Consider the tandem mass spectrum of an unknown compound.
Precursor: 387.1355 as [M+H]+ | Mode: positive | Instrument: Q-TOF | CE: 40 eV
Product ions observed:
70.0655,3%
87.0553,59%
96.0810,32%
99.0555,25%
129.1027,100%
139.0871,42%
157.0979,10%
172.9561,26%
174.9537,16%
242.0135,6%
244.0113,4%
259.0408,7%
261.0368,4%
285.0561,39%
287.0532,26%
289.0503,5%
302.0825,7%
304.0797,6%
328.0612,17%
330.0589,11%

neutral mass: 386.1276
precursor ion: C17H25Cl2N4O2+
fragments: 139.0871 C7H11N2O+; 129.1027 C6H13N2O+; 87.0553 C3H7N2O+
diagnostic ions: 70.0655 = pyrrolinium (proline/pyrrolidine immonium)
formula: C17H24Cl2N4O2
rdbe: 7
groups: amide; tertiary amine; urea; benzene ring; pyrrolidine; aryl chloride
smiles: CC(C)NC(=O)NCCN1CCC(NC(=O)c2cc(Cl)cc(Cl)c2)C1
